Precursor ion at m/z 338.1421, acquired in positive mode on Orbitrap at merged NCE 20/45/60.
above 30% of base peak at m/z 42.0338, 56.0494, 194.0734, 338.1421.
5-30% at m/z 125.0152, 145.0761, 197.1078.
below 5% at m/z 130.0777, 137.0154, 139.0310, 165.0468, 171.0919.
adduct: [M+H]+
neutral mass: 337.1346
diagnostic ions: 125.0152 = chlorobenzyl
formula: C20H20ClN3
smiles: c1(C2(c3ccc(Cl)cc3)CCNCC2)ccc(-c2cn[nH]c2)cc1
